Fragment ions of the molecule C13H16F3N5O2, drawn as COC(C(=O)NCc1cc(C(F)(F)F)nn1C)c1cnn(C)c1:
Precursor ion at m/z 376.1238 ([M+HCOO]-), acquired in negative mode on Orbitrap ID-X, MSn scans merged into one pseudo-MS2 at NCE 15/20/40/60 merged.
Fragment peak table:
tall: 330.118 [C13H15F3N5O2-]
medium: 41.998 [CNO-] 44.998 64.007 [C3N2-] 68.996 [CF3-] 79.030 [C4H3N2-] 121.041 [C6H5N2O-] 149.033 [C5H4F3N2-]
